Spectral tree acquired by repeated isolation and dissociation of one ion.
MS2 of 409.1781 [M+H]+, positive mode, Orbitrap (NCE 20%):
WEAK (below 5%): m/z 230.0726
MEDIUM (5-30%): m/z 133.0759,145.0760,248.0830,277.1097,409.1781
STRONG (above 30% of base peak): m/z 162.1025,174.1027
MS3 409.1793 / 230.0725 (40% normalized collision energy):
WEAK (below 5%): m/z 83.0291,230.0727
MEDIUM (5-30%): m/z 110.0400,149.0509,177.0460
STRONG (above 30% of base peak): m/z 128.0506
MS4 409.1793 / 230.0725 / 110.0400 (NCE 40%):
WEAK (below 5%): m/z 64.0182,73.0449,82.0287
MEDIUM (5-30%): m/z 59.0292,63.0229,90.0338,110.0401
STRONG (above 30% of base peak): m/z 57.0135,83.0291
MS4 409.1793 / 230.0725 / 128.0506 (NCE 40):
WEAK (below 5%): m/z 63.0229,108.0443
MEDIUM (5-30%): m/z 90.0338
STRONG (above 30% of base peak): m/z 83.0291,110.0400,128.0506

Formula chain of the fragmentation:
C21H22FN6O2+, minus C9H13N3O gives C12H9FN3O+, minus C6H4N2O gives C6H5FN+
FORMULA	C21H21FN6O2
SMILES	O=C(NCc1ncccc1F)c1coc(CCNCCc2nc3ccccc3[nH]2)n1
